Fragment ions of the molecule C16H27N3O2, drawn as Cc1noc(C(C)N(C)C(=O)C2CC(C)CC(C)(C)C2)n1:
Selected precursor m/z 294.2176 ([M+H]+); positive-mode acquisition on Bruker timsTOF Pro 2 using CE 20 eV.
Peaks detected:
294.218 5% "C16H28N3O2+" / 153.128 6% "C10H17O+" / 142.098 8% "C6H12N3O+" / 125.133 100% "C9H17+" / 83.086 11% "C6H11+" / 69.070 10% "C5H9+"
CCS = 176.2
